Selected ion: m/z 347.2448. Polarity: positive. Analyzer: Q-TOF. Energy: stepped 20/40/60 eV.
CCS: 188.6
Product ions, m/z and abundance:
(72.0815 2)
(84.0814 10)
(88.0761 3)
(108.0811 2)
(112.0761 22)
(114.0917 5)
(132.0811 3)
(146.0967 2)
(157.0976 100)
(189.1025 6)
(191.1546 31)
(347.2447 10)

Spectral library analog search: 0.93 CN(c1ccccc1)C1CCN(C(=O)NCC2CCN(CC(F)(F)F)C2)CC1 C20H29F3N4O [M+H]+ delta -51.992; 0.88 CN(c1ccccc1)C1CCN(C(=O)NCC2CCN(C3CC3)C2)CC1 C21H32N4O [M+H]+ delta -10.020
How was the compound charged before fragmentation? [M+H]+
Formulas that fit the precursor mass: C19H30N4O2 (+1.9 ppm), C17H35N2O3P (-2.9 ppm), C16H34N4O2S (-7.9 ppm), C17H29F3N4 (+8.9 ppm); 18 CHNOPSFCl formulas within 10 ppm
Which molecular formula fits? C19H30N4O2
Major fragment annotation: 191.1546 C12H19N2+; 189.1025 C11H13N2O+; 157.0976 C7H13N2O2+; 132.0811 C9H10N+; 114.0917 C6H12NO+; 112.0761 C6H10NO+; 88.0761 C4H10NO+; 84.0814 C5H10N+
Identify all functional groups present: tertiary amine, aniline nitrogen, urea, benzene ring, piperidine, morpholine
Structure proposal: CN1CCOC(CNC(=O)N2CCC(N(C)c3ccccc3)CC2)C1
